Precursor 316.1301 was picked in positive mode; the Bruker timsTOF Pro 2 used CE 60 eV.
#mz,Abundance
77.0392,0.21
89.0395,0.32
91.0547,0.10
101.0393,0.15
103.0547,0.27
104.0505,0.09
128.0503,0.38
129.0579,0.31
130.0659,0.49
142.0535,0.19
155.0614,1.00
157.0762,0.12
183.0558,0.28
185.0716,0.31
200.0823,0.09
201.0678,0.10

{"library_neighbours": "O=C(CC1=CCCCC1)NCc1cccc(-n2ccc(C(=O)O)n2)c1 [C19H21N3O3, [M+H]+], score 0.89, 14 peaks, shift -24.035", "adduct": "[M+H]+", "formula": "C16H17N3O4", "fragments": "155.0614 C10H7N2+, 130.0659 C9H8N+, 129.0579 C9H7N+, 128.0503 C9H6N+, 89.0395 C7H5+", "smiles": "O=C(O)c1ccn(-c2cccc(CNC(=O)C3CCCO3)c2)n1"}
